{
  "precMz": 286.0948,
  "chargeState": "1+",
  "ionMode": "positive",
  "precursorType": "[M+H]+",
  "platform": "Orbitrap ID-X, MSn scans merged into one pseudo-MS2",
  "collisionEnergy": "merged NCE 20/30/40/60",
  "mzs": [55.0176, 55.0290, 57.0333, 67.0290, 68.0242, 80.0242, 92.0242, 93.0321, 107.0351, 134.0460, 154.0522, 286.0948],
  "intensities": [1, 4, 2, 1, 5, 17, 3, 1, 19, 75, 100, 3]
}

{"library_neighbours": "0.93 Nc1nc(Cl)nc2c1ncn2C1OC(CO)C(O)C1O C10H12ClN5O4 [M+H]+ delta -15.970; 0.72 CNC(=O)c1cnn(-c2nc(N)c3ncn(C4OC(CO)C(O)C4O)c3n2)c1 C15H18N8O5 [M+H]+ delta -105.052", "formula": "C10H12FN5O4", "class": "Nucleosides, nucleotides, and analogues > Purine nucleosides", "groups": "alcohol, imidazole, pyrimidine, aryl fluoride", "smiles": "Nc1nc(F)nc2c1ncn2C1OC(CO)C(O)C1O", "name": "Fludarabine"}
